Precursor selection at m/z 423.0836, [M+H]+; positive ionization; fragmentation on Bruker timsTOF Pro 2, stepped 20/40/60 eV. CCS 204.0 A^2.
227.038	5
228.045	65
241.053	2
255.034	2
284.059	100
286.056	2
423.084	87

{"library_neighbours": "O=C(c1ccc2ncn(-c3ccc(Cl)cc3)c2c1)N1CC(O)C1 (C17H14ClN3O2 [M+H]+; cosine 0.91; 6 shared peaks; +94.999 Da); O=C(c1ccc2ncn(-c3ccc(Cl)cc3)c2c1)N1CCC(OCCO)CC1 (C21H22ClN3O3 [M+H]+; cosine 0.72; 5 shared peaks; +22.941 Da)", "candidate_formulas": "C19H14ClF3N4O2 (+1.4 ppm), C9H15ClF4N10OS (-2.9 ppm), C15H25Cl2FO6S (+7.2 ppm), C19H14N6O4S (-8.1 ppm), C24H16ClFO4 (+10.0 ppm); 291 CHNOPSFCl formulas within 10 ppm", "formula": "C19H14ClF3N4O2", "fragments": "284.059 C15H11ClN3O+", "smiles": "O=C1CN(C(=O)c2ccc3ncn(-c4ccc(Cl)cc4)c3c2)CN1CC(F)(F)F", "name": "1-[1-(4-chlorophenyl)-1H-1,3-benzodiazole-6-carbonyl]-3-(2,2,2-trifluoroethyl)imidazolidin-4-one"}
